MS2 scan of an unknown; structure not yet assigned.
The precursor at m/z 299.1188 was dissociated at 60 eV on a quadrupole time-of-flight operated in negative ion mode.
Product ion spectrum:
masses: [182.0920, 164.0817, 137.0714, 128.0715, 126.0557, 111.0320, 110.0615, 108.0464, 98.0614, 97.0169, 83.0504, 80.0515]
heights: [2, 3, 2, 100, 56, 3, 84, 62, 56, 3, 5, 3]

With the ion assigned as [M-H]-, the free molecule has mass 299.1188 + 1.0073 = 300.1261.
Of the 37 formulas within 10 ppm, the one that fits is C12H20N4O3S (+1.5 ppm, RDBE 5).
Here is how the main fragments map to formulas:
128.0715 C6H10NO2-, loss of C6H9N3OS
126.0557 C6H8NO2-, loss of C6H11N3OS
110.0615 C6H8NO-, loss of C6H11N3O2S
108.0464 C6H6NO-, loss of C6H13N3O2S
98.0614 C5H8NO-, loss of C7H11N3O2S
83.0504 C5H7O-, loss of C7H12N4O2S
Pieces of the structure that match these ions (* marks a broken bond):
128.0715 *C1(C(N)=O)CCOCC1
126.0557 *C1(C(N)=O)CCOCC1
110.0615 *NCC1(*)CCOCC1
83.0504 *C1(*)CCOCC1
We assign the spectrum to 4-({[3-(1-methoxyethyl)-1,2,4-thiadiazol-5-yl]amino}methyl)oxane-4-carboxamide, formula C12H20N4O3S, SMILES C(C)(OC)c1nsc(NCC2(C(N)=O)CCOCC2)n1.
